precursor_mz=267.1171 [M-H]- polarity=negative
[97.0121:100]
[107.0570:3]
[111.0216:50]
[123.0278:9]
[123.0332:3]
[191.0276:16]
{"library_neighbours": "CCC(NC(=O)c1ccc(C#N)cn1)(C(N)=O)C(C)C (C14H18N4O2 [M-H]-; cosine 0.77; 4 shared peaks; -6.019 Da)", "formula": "C13H20N2O2S", "precursor_ion": "C13H19N2O2S-", "fragments": "191.0276 C9H7N2OS-; 97.0121 C5H5S-", "smiles": "CCC(NC(=O)c1cscc1C)(C(N)=O)C(C)C", "instrument": "Bruker timsTOF Pro 2", "collision_energy": "60 eV", "ccs": "162.0"}
